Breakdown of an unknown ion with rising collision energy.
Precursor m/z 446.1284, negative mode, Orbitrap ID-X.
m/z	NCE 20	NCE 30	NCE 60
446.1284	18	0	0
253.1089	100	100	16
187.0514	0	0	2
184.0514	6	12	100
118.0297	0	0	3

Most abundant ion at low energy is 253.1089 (C14H13N4O-); at high energy it is 184.0514 (C10H6N3O-).
PRECURSOR_TYPE: [M-H]-
Identify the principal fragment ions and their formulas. 253.1089 C14H13N4O-; 184.0514 C10H6N3O-
What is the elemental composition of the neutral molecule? C23H21N5O3S
Q: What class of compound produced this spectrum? Diazinanes / Piperazines
What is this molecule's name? Amuvatinib
Annotation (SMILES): S=C(NCc1ccc2c(c1)OCO2)N1CCN(c2ncnc3c2oc2ccccc23)CC1
